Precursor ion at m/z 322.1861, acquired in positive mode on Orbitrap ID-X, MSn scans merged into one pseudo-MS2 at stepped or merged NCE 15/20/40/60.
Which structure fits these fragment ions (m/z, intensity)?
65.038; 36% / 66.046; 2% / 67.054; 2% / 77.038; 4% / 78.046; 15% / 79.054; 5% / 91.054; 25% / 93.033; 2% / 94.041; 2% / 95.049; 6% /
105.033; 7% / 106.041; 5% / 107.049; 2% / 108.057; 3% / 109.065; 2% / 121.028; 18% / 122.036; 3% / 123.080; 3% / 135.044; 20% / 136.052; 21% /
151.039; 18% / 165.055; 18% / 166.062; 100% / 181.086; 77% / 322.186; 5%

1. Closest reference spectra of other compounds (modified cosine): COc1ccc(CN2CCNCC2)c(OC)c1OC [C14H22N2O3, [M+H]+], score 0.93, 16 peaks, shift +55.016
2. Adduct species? [M+H]+
3. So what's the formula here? C15H23N5O3
4. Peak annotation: 181.086 C10H13O3+, 166.062 C9H10O3+, 136.052 C8H8O2+, 135.044 C8H7O2+, 91.054 C7H7+
5. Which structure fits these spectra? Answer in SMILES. C(Nc1nnnn1CCCC)c1ccc(OC)c(OC)c1OC
6. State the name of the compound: 1-butyl-N-(2,3,4-trimethoxybenzyl)-1H-tetrazol-5-amine
